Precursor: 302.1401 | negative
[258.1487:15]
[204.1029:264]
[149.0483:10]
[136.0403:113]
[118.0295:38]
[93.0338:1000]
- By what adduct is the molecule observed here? [M-H]-
- What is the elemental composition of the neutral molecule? C17H21NO4
- Report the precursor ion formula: C17H20NO4-
- Write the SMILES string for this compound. CC1(C(=O)O)CCN(C(=O)c2ccccc2OCC2CC2)C1
- Instrument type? Bruker timsTOF Pro 2
- CE: 40 eV
- Collision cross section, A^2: 184.7
